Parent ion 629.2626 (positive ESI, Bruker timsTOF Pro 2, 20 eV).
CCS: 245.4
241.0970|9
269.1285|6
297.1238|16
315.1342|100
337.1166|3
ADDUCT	[2M+H]+
NEUTRAL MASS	314.1267
FORMULA	C17H18N2O4
FRAGMENTS	315.1342 C17H19N2O4+, 297.1238 C17H17N2O3+, 269.1285 C16H17N2O2+, 241.0970 C14H13N2O2+
GROUPS	carboxylic acid, amide, benzene ring
SMILES	CC(Cc1ccc(NC(=O)c2cc(C3CC3)no2)cc1)C(=O)O
